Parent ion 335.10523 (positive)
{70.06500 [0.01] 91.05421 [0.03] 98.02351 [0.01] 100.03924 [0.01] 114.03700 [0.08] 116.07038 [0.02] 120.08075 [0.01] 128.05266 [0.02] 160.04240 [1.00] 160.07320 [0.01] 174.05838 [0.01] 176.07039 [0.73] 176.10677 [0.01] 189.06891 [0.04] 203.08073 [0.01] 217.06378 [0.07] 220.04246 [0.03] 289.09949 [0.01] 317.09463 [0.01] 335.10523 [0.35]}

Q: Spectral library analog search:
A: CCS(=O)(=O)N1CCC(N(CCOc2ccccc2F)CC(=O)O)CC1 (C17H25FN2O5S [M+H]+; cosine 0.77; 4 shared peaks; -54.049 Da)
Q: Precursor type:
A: [M+H]+
Q: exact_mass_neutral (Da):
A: 334.0987
Q: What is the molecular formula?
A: C16H18N2O4S
Q: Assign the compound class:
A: Amino acids, peptides, and analogues
Q: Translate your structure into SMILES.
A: CC1(C)SC2C(NC(=O)Cc3ccccc3)C(=O)N2C1C(=O)O
Q: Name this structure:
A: penicillin g
Q: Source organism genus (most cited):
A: Penicillium
Q: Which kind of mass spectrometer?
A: Orbitrap ID-X
Q: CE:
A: NCE 20%
